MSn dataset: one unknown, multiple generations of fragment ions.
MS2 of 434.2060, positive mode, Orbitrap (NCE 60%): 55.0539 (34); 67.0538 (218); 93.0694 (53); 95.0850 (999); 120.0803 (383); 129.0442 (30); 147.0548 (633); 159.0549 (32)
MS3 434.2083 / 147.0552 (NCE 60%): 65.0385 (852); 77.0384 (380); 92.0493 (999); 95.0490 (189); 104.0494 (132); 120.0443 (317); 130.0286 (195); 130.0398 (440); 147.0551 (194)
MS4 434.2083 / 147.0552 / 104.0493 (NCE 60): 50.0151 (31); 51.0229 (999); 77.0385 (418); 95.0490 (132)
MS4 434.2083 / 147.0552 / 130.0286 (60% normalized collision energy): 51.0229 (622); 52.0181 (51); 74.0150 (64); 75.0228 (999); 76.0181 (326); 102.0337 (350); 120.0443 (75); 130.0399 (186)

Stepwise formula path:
C25H28N3O4+, minus C17H21NO3 gives C8H7N2O+, minus CHNO gives C7H6N+
C25H28N3O4+, minus C17H21NO3 gives C8H7N2O+, minus H3N gives C8H4NO+
Q: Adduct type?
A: [M+H]+
Q: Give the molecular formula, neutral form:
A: C25H27N3O4
Q: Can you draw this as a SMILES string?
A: O=C(NC(Cc1ccccc1)C(=O)O)C1CCC(Cn2cnc3ccccc3c2=O)CC1
